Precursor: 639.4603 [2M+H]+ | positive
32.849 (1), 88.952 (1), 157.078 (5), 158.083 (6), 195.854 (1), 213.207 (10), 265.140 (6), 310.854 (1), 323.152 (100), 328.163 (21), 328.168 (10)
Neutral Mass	319.2260
Formula	C18H29N3O2
Groups	amide, piperidine, imidazole
Smiles	CCC1OCCCC1C(=O)N1CCC(Cc2nccn2C)CC1
Instrument	Bruker timsTOF Pro 2
Collision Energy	stepped 20/40/60 eV
Ccs	243.6
